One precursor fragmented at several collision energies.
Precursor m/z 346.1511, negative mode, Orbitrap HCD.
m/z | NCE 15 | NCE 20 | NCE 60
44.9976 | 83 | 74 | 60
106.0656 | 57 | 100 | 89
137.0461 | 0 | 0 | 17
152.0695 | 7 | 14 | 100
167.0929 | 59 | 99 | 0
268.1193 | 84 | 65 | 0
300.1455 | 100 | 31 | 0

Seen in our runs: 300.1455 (C15H18N5O2-) tops the low-energy scan, 152.0695 (C6H8N4O-) tops the high-energy scan.
- Adduct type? [M+HCOO]-
- Main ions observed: 300.1455 C15H18N5O2-; 268.1193 C14H14N5O-; 167.0929 C7H11N4O-; 152.0695 C6H8N4O-; 137.0461 C5H5N4O-; 106.0656 C7H8N-
- Assigned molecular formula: C15H19N5O2
- Output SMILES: COc1ncc(NC(=O)Nc2cccc(C)c2)c(N(C)C)n1
